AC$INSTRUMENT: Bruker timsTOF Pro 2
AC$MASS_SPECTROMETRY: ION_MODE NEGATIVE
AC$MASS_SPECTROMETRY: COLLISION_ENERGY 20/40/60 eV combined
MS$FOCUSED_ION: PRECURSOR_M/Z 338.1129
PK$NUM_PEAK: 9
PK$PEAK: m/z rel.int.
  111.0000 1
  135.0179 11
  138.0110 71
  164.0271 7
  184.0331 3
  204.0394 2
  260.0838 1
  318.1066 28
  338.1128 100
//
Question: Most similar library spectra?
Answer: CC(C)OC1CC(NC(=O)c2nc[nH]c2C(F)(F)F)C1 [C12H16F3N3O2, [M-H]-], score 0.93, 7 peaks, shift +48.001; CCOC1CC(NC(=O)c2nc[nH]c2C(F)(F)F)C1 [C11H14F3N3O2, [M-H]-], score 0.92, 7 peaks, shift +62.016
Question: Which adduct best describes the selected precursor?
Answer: [M-H]-
Question: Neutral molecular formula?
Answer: C16H16F3N3O2
Question: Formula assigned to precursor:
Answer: C16H15F3N3O2-
Question: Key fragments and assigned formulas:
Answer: 318.1066 C16H14F2N3O2-; 184.0331 C7H4F2N3O-; 164.0271 C7H3FN3O-; 138.0110 C5HFN3O-; 135.0179 C4H2F3N2-
Question: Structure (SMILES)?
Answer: FC(F)(F)c1[nH]cnc1C(=O)NC1CC(CO)(c2ccccc2)C1
Question: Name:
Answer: N-[(1r,3r)-3-(hydroxymethyl)-3-phenylcyclobutyl]-5-(trifluoromethyl)-1H-imidazole-4-carboxamide
